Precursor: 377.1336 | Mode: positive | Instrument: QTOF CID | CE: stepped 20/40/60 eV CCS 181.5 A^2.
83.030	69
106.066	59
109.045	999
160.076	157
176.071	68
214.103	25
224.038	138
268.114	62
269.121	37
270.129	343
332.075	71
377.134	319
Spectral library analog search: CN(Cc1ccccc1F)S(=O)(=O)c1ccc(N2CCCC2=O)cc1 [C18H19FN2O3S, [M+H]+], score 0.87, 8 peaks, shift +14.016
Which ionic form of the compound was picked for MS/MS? [M+H]+
Best-fit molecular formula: C19H21FN2O3S
Note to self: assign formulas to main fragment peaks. 332.075 C17H15FNO3S+, 224.038 C10H10NO3S+, 109.045 C7H6F+
What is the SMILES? CCN(Cc1cccc(F)c1)S(=O)(=O)c1ccc(N2CCCC2=O)cc1
Identify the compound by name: N-ethyl-N-[(3-fluorophenyl)methyl]-4-(2-oxopyrrolidin-1-yl)benzene-1-sulfonamide
